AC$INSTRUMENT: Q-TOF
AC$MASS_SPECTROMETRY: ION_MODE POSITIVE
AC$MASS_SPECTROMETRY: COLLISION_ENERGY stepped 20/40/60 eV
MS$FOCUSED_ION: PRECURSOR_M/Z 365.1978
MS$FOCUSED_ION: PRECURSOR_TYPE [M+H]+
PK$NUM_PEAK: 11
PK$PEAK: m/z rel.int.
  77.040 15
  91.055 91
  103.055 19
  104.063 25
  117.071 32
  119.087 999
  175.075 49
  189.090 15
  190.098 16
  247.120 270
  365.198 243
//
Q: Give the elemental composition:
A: C21H24N4O2
Q: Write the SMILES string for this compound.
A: Cc1ccc(CN(C)C(=O)c2cc(C3CC3)nc3c2c(=O)[nH]n3C)c(C)c1
